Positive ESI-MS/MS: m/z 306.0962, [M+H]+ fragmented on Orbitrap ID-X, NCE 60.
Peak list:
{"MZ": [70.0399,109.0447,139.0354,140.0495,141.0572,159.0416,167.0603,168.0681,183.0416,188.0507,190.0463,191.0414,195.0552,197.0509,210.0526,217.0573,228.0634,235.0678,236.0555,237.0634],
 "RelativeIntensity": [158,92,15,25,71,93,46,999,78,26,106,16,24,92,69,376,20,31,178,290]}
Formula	C14H10F3N5
Smiles	c1ccc(-n2cccc2C=Nn2cnnc2)cc1C(F)(F)F
